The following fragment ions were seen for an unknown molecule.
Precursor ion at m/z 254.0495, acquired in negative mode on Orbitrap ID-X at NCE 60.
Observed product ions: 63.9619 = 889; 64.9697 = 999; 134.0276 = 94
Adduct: [M-H]-. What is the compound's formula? C11H13NO4S. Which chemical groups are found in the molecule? carboxylic acid; sulfonamide; benzene ring. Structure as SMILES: C=CCN(C)S(=O)(=O)c1cccc(C(=O)O)c1. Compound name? 3-[methyl(prop-2-en-1-yl)sulfamoyl]benzoic acid.
